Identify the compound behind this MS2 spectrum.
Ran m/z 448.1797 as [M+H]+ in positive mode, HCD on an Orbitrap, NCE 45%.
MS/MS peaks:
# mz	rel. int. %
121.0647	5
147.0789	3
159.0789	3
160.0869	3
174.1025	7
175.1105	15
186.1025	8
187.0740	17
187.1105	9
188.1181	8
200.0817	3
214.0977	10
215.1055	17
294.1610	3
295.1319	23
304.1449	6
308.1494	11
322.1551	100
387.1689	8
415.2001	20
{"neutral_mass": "447.1729", "precursor_ion": "C24H26N5O2S+", "formula": "C24H25N5O2S", "rdbe": "15", "groups": "amide, thioether, benzene ring, imidazole, pyrimidine", "smiles": "c1ccc(C)cc1OCC(=O)Nc1ccc2c(c1)nc(CSc1nccc(C)n1)n2CC"}
